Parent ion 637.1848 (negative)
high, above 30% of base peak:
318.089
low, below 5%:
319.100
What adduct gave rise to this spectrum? [2M-H]-. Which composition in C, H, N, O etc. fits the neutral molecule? C18H13N3O3. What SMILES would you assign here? O=C(NCc1nc2ccccc2[nH]1)c1cc(=O)c2ccccc2o1. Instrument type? Bruker timsTOF Pro 2. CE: 20 eV. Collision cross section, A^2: 236.6.
